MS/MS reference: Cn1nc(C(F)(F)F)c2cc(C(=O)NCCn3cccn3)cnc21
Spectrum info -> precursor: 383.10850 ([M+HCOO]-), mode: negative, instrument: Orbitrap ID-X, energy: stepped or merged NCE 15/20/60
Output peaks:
MEDIUM (5-30%)	44.99771 / 79.02968 / 174.02785 / 200.04359 / 218.05406
LARGE (above 30% of base peak)	67.02961 / 337.10294
